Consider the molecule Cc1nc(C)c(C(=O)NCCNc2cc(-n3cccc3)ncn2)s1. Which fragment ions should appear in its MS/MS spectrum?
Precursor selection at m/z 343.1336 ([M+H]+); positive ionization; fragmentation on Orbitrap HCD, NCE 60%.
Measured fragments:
30-100%	112.0214	140.0163
5-30%	70.9948	161.0820	183.0586	187.0977
0-5%	93.0445	134.0711
